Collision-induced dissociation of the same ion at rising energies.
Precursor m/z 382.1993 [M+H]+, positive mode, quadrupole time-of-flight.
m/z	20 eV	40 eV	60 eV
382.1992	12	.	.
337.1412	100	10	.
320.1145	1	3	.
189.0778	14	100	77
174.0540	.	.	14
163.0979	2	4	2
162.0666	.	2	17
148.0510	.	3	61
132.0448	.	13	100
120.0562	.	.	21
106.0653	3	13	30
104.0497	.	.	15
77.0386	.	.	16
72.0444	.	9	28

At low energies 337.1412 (C17H17N6O2+) dominates the spectrum; 132.0448 (C8H6NO+) does so at high energies.
{"fragments": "337.1412 C17H17N6O2+; 189.0778 C9H9N4O+; 132.0448 C8H6NO+; 120.0562 C6H6N3+; 106.0653 C7H8N+; 104.0497 C7H6N+; 77.0386 C6H5+; 72.0444 C3H6NO+", "formula": "C19H23N7O2", "smiles": "C(=O)(Nc1cccc(CNC(=O)c2cn(C)nc2-c2cnn(C)c2)c1)N(C)C", "name": "N-({3-[(dimethylcarbamoyl)amino]phenyl}methyl)-1,1'-dimethyl-1H,1'H-[3,4'-bipyrazole]-4-carboxamide"}
